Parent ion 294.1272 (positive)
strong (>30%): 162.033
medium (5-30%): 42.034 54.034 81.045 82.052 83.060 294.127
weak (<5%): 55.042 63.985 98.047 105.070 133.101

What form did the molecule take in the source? [M+H]+. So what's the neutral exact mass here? 293.1198. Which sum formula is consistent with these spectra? C14H19N3O2S. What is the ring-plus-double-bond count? 7. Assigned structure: Cc1cc(C)cc(C(C)NS(=O)(=O)c2cn(C)cn2)c1. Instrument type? Orbitrap ID-X, MSn scans merged into one pseudo-MS2. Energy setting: merged NCE 20/30/40/60.
